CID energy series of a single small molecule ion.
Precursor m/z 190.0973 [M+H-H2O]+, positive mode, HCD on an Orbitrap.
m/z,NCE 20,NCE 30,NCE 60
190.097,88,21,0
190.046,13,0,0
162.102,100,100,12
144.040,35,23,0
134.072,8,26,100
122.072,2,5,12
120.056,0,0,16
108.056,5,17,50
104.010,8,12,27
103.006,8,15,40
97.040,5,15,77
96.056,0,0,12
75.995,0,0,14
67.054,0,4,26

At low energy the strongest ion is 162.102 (C9H12N3+), but at high energy 134.072 (C7H8N3+) outgrows it.
Assign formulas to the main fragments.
162.102 C9H12N3+, 134.072 C7H8N3+, 122.072 C6H8N3+, 120.056 C6H6N3+, 108.056 C5H6N3+, 96.056 C4H6N3+, 67.054 C5H7+
What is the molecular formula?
C10H13N3O2
Structure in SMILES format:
O=C(O)C1CCCN(c2ncccn2)C1
